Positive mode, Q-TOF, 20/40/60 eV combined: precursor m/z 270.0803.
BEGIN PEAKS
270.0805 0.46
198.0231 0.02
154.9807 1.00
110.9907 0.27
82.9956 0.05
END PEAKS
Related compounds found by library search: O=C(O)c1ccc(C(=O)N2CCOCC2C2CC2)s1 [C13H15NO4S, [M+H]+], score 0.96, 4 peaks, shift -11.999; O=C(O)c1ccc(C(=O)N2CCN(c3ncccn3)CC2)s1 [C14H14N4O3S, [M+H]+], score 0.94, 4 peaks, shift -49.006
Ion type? [M+H]+
Monoisotopic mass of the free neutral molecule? 269.0722
Possible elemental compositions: C12H15NO4S (+3.1 ppm), C10H12FN5OS (-6.1 ppm), C13H8FN5O (+6.4 ppm); 22 CHNOPSFCl formulas within 10 ppm
Molecular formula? C12H15NO4S
Interpreted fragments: 154.9807 C6H3O3S+; 110.9907 C5H3OS+; 82.9956 C4H3S+
Can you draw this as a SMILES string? CN(CC1CCOC1)C(=O)c1ccc(C(=O)O)s1
Which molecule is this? 5-{methyl[(oxolan-3-yl)methyl]carbamoyl}thiophene-2-carboxylic acid
